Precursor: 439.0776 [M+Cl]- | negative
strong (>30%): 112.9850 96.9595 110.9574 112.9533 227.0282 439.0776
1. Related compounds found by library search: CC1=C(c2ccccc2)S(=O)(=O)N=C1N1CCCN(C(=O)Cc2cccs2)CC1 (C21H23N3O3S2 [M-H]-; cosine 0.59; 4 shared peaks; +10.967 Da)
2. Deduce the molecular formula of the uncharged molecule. C19H15F3N4O3
3. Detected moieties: amide, benzene ring, pyridine, pyrimidine, trifluoromethyl
4. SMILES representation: n1ccc(OC2CN(C(=O)Cn3cnc4ccccc4c3=O)C2)cc1C(F)(F)F
5. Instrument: Orbitrap ID-X
6. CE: stepped or merged NCE 15/20/60
